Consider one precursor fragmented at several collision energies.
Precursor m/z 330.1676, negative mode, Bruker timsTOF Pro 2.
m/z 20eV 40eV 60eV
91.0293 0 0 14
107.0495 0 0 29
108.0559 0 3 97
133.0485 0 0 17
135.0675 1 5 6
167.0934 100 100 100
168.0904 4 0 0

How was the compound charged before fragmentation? [M-H]-
Identify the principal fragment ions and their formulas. 167.0934 C7H11N4O-; 108.0559 C5H6N3-; 91.0293 C5H3N2-
Molecular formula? C15H21N7O2
In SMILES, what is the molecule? COC1CN(C(=O)Nc2cncc(N(C)C)c2)CC1c1c[nH]nn1
Identify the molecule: rac-(3R,4R)-N-[5-(dimethylamino)pyridin-3-yl]-3-methoxy-4-(1H-1,2,3-triazol-4-yl)pyrrolidine-1-carboxamide
